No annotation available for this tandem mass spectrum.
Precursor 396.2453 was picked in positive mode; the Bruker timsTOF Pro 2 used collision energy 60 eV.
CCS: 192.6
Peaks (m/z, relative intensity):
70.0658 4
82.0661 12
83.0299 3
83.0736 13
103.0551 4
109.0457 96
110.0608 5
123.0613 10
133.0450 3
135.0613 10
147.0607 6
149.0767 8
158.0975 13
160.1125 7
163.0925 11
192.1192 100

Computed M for [M+H]+: 396.2453 - 1.0073 = 395.2380
Taking C24H30FN3O from the 37 candidates at 10 ppm (+1.9 ppm error, RDBE 11).
Explaining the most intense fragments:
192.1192 C12H15FN+, loss of C12H16N2O
163.0925 C11H12F+, loss of C13H19N3O
109.0457 C7H6F+, loss of C17H25N3O; fluorobenzyl
83.0736 C5H9N+, loss of C19H22FN2O
82.0661 C5H8N+, loss of C19H23FN2O
Parts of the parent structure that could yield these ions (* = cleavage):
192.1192 *CN1CCCC1Cc1cccc(F)c1
163.0925 *CCCC(*)Cc1cccc(F)c1
109.0457 *Cc1cccc(F)c1
The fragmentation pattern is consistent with O=C(CN1CCCC1Cc1cccc(F)c1)NCC1CCN(c2ccccc2)C1, formula C24H30FN3O.
